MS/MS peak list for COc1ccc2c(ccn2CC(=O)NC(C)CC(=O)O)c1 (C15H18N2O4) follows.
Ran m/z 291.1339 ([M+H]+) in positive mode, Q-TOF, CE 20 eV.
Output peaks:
STRONG [above 30% of base peak]: m/z 160.076 [C10H10NO+],231.114 [C13H15N2O2+]
MEDIUM [5-30%]: m/z 188.071 [C11H10NO2+],273.124 [C15H17N2O3+],291.135 [C15H19N2O4+]
WEAK [below 5%]: m/z 203.118 [C12H15N2O+]
